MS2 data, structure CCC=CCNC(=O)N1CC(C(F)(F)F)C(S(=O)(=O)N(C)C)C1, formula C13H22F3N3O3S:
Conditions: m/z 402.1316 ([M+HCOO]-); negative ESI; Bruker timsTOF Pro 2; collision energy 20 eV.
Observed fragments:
SMALL: 64.969 [HO2S-], 136.038 [C5H5F3N-], 216.032 | MEDIUM: 402.134 | LARGE: 108.012 [C2H6NO2S-], 247.106 [C11H14F3N2O-], 356.126 [C13H21F3N3O3S-]
